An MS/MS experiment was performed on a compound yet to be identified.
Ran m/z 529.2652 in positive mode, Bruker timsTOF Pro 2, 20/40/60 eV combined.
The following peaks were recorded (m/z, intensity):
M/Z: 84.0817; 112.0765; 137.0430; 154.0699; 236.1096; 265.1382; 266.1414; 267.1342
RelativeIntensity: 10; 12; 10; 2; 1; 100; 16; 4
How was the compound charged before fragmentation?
[2M+H]+
Q: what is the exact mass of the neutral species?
264.1296
Formula, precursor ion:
C28H41N4O2S2+
What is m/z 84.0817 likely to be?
C5H10N+
Based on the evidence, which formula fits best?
C14H20N2OS
Double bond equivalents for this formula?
6
Functional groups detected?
amide, secondary amine, thioether, benzene ring, piperidine
In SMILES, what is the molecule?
N1CCCC(C(=O)NCCSc2ccccc2)C1
What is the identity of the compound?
(3R)-N-[2-(phenylsulfanyl)ethyl]piperidine-3-carboxamide
